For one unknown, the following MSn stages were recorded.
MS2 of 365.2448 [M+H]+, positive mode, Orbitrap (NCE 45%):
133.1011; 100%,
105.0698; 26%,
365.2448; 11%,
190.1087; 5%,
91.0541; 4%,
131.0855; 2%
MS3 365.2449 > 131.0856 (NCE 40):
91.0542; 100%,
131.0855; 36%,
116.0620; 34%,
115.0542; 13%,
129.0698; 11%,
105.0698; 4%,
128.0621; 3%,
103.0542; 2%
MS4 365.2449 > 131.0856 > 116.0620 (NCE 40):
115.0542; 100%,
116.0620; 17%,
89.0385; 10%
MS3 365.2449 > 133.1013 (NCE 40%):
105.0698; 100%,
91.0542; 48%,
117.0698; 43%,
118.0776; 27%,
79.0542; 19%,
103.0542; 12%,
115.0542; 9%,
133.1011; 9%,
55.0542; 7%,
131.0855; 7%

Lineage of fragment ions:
C21H29N6+ -(C11H18N6)-> C10H11+ -(CH3)-> C9H8+
C21H29N6+ -(C11H16N6)-> C10H13+
1. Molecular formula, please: C21H28N6
2. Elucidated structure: CCc1nnc2cc(N3CCN(Cc4ccc(C(C)C)cc4)CC3)cnn12
